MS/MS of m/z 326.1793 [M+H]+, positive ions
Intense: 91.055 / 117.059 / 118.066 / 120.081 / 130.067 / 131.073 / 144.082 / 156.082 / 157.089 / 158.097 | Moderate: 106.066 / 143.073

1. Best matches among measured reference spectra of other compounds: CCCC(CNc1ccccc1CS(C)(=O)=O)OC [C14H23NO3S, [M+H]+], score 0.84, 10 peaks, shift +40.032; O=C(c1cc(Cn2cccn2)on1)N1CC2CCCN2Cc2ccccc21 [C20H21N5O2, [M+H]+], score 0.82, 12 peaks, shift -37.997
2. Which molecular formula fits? C17H27NO3S
3. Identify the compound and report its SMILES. CCOC1CCC(CNc2ccccc2CS(C)(=O)=O)CC1
4. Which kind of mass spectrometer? Bruker timsTOF Pro 2
5. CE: 60 eV
6. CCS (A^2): 183.0
